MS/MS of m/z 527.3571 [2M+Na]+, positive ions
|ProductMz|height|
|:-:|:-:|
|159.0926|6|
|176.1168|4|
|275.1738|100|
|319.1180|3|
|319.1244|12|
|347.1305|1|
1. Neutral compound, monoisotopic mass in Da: 252.1838
2. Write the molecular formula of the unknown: C14H24N2O2
3. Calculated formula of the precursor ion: C28H48N4NaO4+
4. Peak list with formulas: 275.1738 C14H24N2NaO2+
5. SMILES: O=C(N)C1CCCN1C(=O)CC1(C)CCCCC1
6. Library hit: (2S)-1-[2-(1-methylcyclohexyl)acetyl]pyrrolidine-2-carboxamide
7. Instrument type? Bruker timsTOF Pro 2
8. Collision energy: stepped 20/40/60 eV
9. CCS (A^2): 231.6
